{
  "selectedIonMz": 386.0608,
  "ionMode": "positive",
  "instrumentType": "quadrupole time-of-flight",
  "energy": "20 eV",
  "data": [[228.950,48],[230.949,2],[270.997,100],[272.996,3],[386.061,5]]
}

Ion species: [M+H]+. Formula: C16H20BrNO5. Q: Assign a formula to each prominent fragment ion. 270.997 C11H12BrO3+; 228.950 C8H6BrO3+. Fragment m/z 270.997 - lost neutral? C5H9NO2. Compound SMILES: C1CCN(C(=O)c2cc(Br)c(OCCC)c(OC)c2)C1C(=O)O. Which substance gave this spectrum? 1-(3-bromo-5-methoxy-4-propoxybenzoyl)pyrrolidine-2-carboxylic acid.
